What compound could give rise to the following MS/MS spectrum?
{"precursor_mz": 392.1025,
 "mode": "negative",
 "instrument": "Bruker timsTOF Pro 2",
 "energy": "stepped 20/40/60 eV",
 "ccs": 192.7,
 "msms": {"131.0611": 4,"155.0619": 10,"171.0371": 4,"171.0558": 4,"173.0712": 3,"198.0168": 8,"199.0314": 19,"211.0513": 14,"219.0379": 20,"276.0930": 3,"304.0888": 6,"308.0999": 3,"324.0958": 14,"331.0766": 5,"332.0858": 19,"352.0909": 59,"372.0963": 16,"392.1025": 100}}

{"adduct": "[M-H]-", "formula": "C19H15F4N3O2", "smiles": "Cc1ccc(-n2[nH]c(C(=O)NC(c3ccc(F)cc3)C(F)(F)F)cc2=O)cc1"}
